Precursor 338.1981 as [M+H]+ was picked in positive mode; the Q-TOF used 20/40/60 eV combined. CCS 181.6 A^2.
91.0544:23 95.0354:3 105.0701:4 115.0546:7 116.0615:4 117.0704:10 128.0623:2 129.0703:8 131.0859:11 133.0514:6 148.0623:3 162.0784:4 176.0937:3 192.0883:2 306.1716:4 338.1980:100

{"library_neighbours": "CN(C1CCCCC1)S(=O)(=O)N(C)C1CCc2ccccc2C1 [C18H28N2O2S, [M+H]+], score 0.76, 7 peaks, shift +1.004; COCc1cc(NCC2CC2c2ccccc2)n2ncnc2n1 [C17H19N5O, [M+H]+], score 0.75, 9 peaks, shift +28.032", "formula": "C19H23N5O", "precursor_ion": "C19H24N5O+", "groups": "methoxy, benzene ring, pyrimidine", "smiles": "COCc1cc(N2CCCC(c3ccccc3)CC2)n2ncnc2n1"}
